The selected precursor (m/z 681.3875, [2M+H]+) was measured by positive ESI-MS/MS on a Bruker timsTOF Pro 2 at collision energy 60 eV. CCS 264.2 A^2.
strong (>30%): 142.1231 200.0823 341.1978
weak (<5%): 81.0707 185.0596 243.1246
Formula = C19H24N4O2
Fragments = 341.1978 C19H25N4O2+; 243.1246 C13H15N4O+; 200.0823 C11H10N3O+; 142.1231 C8H16NO+; 81.0707 C6H9+
Smiles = Cn1ncc(NC(=O)N2CCOCC3(CCC3)C2)c1-c1ccccc1
